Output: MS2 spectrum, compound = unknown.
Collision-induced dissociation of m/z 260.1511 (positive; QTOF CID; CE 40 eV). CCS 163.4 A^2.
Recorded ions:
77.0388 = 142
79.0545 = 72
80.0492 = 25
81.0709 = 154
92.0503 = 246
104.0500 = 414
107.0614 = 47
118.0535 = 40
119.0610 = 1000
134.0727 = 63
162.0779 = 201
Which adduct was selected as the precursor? [M+H]+
Formula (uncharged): C13H17N5O
Which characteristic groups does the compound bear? alcohol, aniline nitrogen, benzene ring
Deduced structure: OC1CCC(Nc2nnnn2-c2ccccc2)CC1
Putative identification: 4-[(1-phenyl-1H-1,2,3,4-tetrazol-5-yl)amino]cyclohexan-1-ol
